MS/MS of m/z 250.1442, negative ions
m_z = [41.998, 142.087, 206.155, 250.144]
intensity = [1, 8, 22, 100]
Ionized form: [M-H]-. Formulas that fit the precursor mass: C9H22ClN5O (+0.8 ppm), C14H21NO3 (-2.7 ppm), C7H18FN7O2 (+3.5 ppm); 5 CHNOPSFCl formulas within 5 ppm. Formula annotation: C14H21NO3. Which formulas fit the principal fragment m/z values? 206.155 C13H20NO-; 142.087 C7H12NO2-. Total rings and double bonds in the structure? 5. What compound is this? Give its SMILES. CC1(C(=O)O)CCCN(C(=O)C2CC=CCC2)C1. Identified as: 1-(cyclohex-3-ene-1-carbonyl)-3-methylpiperidine-3-carboxylic acid. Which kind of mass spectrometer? Orbitrap ID-X. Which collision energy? merged NCE 20/45/60.
